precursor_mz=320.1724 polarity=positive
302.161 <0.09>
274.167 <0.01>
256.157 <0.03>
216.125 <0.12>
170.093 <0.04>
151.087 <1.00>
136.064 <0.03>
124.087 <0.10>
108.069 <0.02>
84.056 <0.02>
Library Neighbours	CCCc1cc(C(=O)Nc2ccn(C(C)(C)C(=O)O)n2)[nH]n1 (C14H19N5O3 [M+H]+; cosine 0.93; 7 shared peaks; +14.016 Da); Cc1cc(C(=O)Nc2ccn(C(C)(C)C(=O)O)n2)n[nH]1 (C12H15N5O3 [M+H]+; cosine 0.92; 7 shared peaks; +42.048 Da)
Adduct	[M+H]+
Candidate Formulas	C15H21N5O3 (+2.1 ppm), C14H26ClN3O3 (-3.6 ppm), C14H25NO7 (+6.3 ppm), C12H25N5O3S (-8.4 ppm); 21 CHNOPSFCl formulas within 10 ppm
Formula	C15H21N5O3
Precursor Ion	C15H22N5O3+
Fragments	302.161 C15H20N5O2+; 216.125 C11H14N5+; 170.093 C7H12N3O2+; 151.087 C8H11N2O+; 124.087 C6H10N3+
Name	2-[3-(3-tert-butyl-1H-pyrazole-5-amido)-1H-pyrazol-1-yl]-2-methylpropanoic acid
Smiles	CC(C)(C)c1cc(C(=O)Nc2ccn(C(C)(C)C(=O)O)n2)[nH]n1
Instrument	Bruker timsTOF Pro 2
Collision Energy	40 eV
Ccs	182.5
